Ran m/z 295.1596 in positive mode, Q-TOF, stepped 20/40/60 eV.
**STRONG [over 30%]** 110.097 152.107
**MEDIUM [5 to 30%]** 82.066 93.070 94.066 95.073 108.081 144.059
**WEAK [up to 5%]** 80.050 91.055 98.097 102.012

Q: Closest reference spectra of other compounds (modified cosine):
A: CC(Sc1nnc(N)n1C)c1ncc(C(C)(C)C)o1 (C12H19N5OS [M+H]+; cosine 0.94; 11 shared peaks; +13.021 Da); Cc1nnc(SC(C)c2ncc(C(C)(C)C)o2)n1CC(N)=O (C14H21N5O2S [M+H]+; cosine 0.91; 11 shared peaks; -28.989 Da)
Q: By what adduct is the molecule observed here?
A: [M+H]+
Q: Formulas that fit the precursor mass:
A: C9H17F3N8 (-1.7 ppm), C14H22N4OS (+3.0 ppm), C16H20F2N2O (-7.0 ppm), C13H26O5S (+7.6 ppm); 20 CHNOPSFCl formulas within 10 ppm
Q: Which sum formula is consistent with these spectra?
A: C14H22N4OS
Q: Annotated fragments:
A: 152.107 C9H14NO+, 144.059 C5H10N3S+, 110.097 C7H12N+, 108.081 C7H10N+, 102.012 C2H4N3S+, 95.073 C6H9N+, 94.066 C6H8N+, 82.066 C5H8N+
Q: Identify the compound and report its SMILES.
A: CC(Sc1nncn1C(C)C)c1ncc(C(C)(C)C)o1
